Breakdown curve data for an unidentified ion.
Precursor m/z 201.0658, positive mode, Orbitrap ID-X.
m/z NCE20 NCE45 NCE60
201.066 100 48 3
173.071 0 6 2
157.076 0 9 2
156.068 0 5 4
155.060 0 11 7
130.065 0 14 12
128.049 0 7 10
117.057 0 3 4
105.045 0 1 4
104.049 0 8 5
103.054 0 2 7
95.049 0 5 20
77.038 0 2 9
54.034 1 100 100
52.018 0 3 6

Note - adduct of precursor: [M+H]+. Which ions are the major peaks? 155.060 C10H7N2+. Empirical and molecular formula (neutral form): C11H8N2O2. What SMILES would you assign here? O=C(O)c1cnnc(-c2ccccc2)c1.
